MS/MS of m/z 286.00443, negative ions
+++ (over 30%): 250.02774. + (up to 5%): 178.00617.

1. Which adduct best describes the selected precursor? [M+Cl]-
2. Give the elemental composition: C12H10ClNO3
3. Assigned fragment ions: 250.02774 C12H9ClNO3-
4. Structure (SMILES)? O=C(OCC)c1[nH]c2ccc(Cl)cc2c1C=O
5. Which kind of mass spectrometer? Orbitrap ID-X
6. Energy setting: NCE 20%
